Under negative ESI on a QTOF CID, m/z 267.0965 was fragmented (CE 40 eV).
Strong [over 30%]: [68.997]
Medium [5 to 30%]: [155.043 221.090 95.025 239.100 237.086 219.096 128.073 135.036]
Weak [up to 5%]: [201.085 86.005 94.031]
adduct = [M-H]-
neutral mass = 268.1035
candidate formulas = C10H15F3N2O3 (+1.1 ppm), C7H17ClN6O3 (-4.8 ppm), C12H16N2O5 (-8.0 ppm); 23 CHNOPSFCl formulas within 10 ppm
formula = C10H15F3N2O3
name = 2-(3-hydroxy-2-oxoazepan-1-yl)-N-(2,2,2-trifluoroethyl)acetamide
smiles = O=C(CN1CCCCC(O)C1=O)NCC(F)(F)F
